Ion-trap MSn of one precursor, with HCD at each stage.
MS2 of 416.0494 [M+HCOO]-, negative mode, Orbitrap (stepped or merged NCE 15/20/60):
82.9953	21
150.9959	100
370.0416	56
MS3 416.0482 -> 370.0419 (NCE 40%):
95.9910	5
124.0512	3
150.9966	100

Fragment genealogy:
C17H14N5O4S2- -(CH2O2)-> C16H12N5O2S2-
{"formula": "C16H13N5O2S2", "smiles": "Cn1nccc1C(=O)NCc1ccc(-c2nc(-c3cccs3)no2)s1", "name": "1-METHYL-N-({5-[3-(THIOPHEN-2-YL)-1,2,4-OXADIAZOL-5-YL]THIOPHEN-2-YL}METHYL)-1H-PYRAZOLE-5-CARBOXAMIDE"}
